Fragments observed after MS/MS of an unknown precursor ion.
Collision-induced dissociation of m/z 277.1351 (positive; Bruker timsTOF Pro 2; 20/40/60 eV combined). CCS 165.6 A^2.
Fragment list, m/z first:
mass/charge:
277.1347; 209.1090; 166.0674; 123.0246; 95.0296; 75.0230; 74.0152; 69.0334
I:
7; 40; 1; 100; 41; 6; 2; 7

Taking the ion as [M+H]+, the neutral mass is 277.1351 - 1.0073 = 276.1278 Da.
Of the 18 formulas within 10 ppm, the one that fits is C15H17FN2O2 (+1.5 ppm, RDBE 8).
With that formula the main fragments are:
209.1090 C11H14FN2O+, loss of C4H4O
123.0246 C7H4FO+, loss of C8H14N2O
95.0296 C6H4F+, loss of C9H14N2O2
75.0230 C6H3+, loss of C9H15FN2O2
69.0334 C4H5O+, loss of C11H13FN2O
Annotation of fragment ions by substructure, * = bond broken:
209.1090 *N1CCN(C(=O)c2ccc(F)cc2)CC1
123.0246 *C(=O)c1ccc(F)cc1
95.0296 *c1ccc(F)cc1
75.0230 *c1ccc(*)cc1
The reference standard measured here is 1-cyclopropanecarbonyl-4-(4-fluorobenzoyl)piperazine, C15H17FN2O2, O=C(C1CC1)N1CCN(C(=O)c2ccc(F)cc2)CC1.
